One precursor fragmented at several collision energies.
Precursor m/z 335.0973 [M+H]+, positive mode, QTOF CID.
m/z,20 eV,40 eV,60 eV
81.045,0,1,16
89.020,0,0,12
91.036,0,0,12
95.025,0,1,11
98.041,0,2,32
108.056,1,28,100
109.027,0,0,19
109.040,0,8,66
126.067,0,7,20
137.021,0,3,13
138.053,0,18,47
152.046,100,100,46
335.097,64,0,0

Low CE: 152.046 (C6H6N3O2+) most intense. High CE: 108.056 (C5H6N3+) most intense.
{"fragments": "152.046 C6H6N3O2+; 138.053 C5H7F3N+; 137.021 C5H4F3O+; 109.027 C4H4F3+; 108.056 C5H6N3+; 91.036 C4H5F2+; 89.020 C4H3F2+", "formula": "C12H13F3N4O4", "smiles": "COc1nccc(NC(=O)N2CC(C(=O)O)C(C(F)(F)F)C2)n1", "name": "(3S,4S)-1-[(2-methoxypyrimidin-4-yl)carbamoyl]-4-(trifluoromethyl)pyrrolidine-3-carboxylic acid"}
